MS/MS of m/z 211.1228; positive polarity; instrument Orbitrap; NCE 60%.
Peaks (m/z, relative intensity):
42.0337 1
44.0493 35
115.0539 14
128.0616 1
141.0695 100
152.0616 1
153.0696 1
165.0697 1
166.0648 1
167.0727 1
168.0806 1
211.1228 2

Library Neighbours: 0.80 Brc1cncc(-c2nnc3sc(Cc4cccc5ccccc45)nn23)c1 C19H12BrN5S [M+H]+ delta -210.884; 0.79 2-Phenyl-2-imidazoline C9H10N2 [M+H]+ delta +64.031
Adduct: [M+H]+
Candidate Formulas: C14H14N2 (-0.8 ppm), C6H18N4O2S (+2.3 ppm)
Formula: C14H14N2
Smiles: c1ccc2c(CC3=NCCN3)cccc2c1
Name: naphazoline
